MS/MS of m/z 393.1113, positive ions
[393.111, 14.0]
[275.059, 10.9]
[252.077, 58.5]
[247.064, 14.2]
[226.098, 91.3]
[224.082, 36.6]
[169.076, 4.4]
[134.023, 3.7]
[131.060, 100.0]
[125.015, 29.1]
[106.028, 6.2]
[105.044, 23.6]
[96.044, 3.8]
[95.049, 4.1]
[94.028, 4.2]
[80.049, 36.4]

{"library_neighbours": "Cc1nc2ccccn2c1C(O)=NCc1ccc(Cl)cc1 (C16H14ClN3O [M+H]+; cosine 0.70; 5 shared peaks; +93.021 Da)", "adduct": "[M+H]+", "formula": "C21H17ClN4O2", "diagnostic_ions": "125.015 = chlorobenzyl", "smiles": "c1cc(Cl)cc(CNC(=O)c2cccn2Cc2nc(-c3ccccc3)no2)c1", "instrument": "Orbitrap ID-X", "collision_energy": "NCE 15/20/60 merged"}
